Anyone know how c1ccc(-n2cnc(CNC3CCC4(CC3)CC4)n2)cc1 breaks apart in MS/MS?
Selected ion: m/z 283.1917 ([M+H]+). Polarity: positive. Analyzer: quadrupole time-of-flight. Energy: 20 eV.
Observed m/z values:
(283.1923 999) (175.0986 831) (109.1017 581) (158.0721 364) (67.0542 132)
